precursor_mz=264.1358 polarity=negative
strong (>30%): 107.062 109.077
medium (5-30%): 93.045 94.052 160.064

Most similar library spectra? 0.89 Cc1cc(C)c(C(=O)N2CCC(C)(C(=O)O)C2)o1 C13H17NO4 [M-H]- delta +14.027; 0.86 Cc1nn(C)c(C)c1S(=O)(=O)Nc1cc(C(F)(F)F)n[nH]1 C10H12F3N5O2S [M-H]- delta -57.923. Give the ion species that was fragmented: [M-H]-. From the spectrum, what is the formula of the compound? C13H19N3O3. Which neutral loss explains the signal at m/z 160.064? C4H10NO2. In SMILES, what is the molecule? Cc1nn(C)c(C)c1C(=O)N1CCC(C)(C(=O)O)C1. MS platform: Bruker timsTOF Pro 2. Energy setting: 60 eV. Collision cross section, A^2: 177.5.
